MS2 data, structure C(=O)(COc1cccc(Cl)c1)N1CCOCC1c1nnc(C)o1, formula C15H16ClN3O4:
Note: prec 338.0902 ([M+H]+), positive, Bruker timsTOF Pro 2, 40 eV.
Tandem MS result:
m/z (Th) | Height
254.0583 | 3
226.0640 | 2
141.0110 | 100
127.0637 | 22
113.0159 | 23
111.0004 | 32
105.0341 | 2
98.0607 | 28
86.0603 | 19
85.0527 | 4
85.0397 | 5
77.0389 | 9
70.0285 | 2
